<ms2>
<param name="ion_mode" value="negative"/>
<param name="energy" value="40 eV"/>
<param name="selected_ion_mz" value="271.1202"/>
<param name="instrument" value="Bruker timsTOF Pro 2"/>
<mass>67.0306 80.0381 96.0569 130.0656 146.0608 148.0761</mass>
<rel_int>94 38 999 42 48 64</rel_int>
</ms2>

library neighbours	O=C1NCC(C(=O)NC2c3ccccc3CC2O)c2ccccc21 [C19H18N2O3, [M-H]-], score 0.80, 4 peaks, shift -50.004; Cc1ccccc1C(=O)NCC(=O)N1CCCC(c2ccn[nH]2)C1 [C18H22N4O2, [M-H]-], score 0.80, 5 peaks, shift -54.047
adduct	[M-H]-
neutral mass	272.1273
formula	C14H16N4O2
precursor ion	C14H15N4O2-
fragments	148.0761 C9H10NO-; 146.0608 C9H8NO-; 130.0656 C9H8N-; 96.0569 C4H6N3-; 80.0381 C4H4N2-; 67.0306 C3H3N2-
smiles	O=C(NCc1cc[nH]n1)NC1c2ccccc2CC1O
